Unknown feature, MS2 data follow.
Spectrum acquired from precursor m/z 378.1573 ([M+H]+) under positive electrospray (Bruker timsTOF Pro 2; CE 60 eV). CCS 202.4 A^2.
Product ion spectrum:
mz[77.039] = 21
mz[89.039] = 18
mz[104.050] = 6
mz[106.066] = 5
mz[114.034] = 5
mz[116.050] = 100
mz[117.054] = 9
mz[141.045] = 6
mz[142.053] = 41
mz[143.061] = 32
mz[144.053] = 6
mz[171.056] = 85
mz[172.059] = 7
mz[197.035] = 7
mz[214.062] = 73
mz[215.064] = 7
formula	C20H19N5O3
smiles	c1cc(C(=O)NC)cc(NC(=O)c2cc(C(N)=O)n(-c3ccccc3)n2)c1C
